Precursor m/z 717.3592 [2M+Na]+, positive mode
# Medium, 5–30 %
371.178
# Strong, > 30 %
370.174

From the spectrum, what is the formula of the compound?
C18H25N3O4
Identify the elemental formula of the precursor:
C36H50N6NaO8+
MS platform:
Bruker timsTOF Pro 2
Energy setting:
40 eV
Collision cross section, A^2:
267.2
